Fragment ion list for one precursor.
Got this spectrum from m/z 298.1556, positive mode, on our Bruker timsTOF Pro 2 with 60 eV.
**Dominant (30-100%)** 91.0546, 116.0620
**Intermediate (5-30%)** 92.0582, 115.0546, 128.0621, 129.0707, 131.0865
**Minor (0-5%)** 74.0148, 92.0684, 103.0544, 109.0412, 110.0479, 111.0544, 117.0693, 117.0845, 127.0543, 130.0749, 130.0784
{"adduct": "[M+H]+", "neutral_mass": "297.1477", "precursor_ion": "C17H20N3O2+", "fragments": "131.0865 C10H11+; 129.0707 C10H9+; 116.0620 C9H8+; 115.0546 C9H7+; 91.0546 C7H7+", "diagnostic_ions": "91.0546 = benzyl/tropylium", "formula": "C17H19N3O2", "rdbe": "10", "groups": "amide; methoxy; benzene ring; pyrimidine", "smiles": "COc1nccc(C(=O)N(C)CC2CCc3ccccc32)n1"}
